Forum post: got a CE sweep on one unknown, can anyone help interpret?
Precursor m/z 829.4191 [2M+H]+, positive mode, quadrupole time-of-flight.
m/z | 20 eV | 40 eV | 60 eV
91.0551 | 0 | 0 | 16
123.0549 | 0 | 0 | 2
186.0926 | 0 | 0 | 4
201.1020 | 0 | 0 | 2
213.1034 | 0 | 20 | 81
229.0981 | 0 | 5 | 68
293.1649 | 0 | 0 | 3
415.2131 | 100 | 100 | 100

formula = C25H26N4O2
name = 2-[1-(1-benzyl-3,5-dimethyl-1H-pyrazole-4-carbonyl)piperidin-4-yl]-1,3-benzoxazole
smiles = c1cccc2oc(C3CCN(C(=O)c4c(C)nn(Cc5ccccc5)c4C)CC3)nc12
